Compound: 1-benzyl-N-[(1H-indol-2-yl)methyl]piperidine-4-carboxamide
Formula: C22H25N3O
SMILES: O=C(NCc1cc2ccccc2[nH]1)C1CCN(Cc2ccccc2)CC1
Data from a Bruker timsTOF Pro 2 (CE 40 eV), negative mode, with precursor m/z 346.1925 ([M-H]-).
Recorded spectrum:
116.0514   13 [C8H6N-], 118.0657   2 [C8H8N-], 145.0775   19 [C9H9N2-], 217.1350   100 [C13H17N2O-]
CCS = 198.0
